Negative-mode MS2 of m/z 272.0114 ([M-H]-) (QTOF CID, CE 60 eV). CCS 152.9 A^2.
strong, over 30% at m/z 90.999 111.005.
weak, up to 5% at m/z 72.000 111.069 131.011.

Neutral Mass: 273.0184
Precursor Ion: C10H5F3N3OS-
Fragments: 131.011 C6H2F3-; 111.005 C6HF2-; 90.999 C6F-
Formula: C10H6F3N3OS
Rdbe: 8
Groups: amide; benzene ring; aryl fluoride
Name: 2,4,6-trifluoro-N-(3-methyl-1,2,4-thiadiazol-5-yl)benzamide
Smiles: Cc1nsc(NC(=O)c2c(F)cc(F)cc2F)n1
